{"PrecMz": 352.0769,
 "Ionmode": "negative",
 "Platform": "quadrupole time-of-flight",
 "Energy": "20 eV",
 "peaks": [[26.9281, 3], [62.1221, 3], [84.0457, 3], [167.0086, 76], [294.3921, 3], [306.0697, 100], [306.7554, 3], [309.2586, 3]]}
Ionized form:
[M+HCOO]-
Mass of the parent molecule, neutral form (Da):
307.0791
Candidate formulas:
C14H14FN3O2S (-1.2 ppm), C15H18NO2PS (-2.9 ppm), C14H11F2N3O3 (+6.0 ppm), C10H10FN9S (+7.5 ppm), C10H14FN3O7 (-9.4 ppm); 52 CHNOPSFCl formulas within 10 ppm
Neutral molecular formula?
C14H14FN3O2S
Record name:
2-(7-fluoro-1,3-benzothiazol-2-yl)-8-hydroxy-2,6-diazaspiro[3.5]nonan-5-one
Resolved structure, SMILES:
O=C1NCC(O)CC12CN(c1nc3cccc(F)c3s1)C2
